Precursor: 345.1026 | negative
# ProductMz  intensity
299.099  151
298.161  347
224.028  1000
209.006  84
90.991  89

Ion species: [M+HCOO]-. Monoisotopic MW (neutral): 300.1041. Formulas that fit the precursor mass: C14H18ClFN2O2 (+1.0 ppm), C16H22Cl2O (-1.2 ppm), C11H19ClF2N2O3 (-2.8 ppm), C17H17ClN2O (+4.9 ppm); 40 CHNOPSFCl formulas within 10 ppm. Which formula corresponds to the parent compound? C14H18ClFN2O2. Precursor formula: C15H19ClFN2O4-. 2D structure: CN(CCO)C(=O)NC1CC(c2ccc(F)c(Cl)c2)C1. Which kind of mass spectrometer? Bruker timsTOF Pro 2. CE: 40 eV. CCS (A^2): 193.8.
